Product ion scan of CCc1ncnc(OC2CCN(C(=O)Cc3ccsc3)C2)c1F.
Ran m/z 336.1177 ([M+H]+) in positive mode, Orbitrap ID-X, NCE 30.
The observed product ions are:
ProductMz  norm. int. Ion
--------------------------------
70.0647    100        C4H8N+
97.0104    3          C5H5S+
143.0613   12         C6H8FN2O+
194.0635   13         C10H12NOS+
